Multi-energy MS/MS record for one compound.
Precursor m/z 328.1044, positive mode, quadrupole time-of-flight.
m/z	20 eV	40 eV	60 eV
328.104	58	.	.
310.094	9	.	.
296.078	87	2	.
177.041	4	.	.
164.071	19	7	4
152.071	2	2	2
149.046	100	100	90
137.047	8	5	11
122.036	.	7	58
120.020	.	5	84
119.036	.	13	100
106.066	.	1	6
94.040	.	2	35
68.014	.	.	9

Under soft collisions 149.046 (C6H5N4O+) leads; under hard collisions 119.036 (C5H3N4+) leads.
{"adduct": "[M+H]+", "fragments": "296.078 C14H10N5O3+, 164.071 C9H10NO2+, 149.046 C6H5N4O+, 137.047 C5H5N4O+, 120.020 C5H2N3O+, 119.036 C5H3N4+", "formula": "C15H13N5O4", "smiles": "O(C)C(=O)c1cccc(NC(=O)Cn2[nH]cc3c(=O)ncnc2-3)c1"}
